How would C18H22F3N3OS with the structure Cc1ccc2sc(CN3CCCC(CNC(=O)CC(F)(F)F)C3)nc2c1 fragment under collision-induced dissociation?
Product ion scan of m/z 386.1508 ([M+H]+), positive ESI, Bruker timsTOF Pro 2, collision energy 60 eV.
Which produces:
strong (above 30% of base peak): m/z 110.097, 237.121, 162.038
medium (5-30%): m/z 84.081, 96.081, 118.065, 217.115, 95.073
Ion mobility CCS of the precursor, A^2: 186.8
